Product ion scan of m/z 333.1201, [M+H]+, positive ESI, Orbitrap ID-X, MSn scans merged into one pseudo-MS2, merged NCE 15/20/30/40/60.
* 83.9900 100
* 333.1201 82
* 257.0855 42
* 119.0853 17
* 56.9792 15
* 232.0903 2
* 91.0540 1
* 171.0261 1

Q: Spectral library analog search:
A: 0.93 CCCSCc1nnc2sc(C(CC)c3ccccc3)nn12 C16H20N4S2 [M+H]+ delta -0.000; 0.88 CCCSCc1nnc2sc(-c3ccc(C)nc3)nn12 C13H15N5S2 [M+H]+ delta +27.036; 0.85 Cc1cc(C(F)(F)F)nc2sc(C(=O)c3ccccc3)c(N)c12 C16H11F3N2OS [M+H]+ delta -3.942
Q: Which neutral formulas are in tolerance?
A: C16H20N4S2 (-0.3 ppm), C16H12N8O (-1.8 ppm), C13H18F2N4O2S (+2.9 ppm); 35 CHNOPSFCl formulas within 5 ppm
Q: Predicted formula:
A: C16H20N4S2
Q: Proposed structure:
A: CCCSCc1nnc2sc(Cc3ccc(C)c(C)c3)nn12
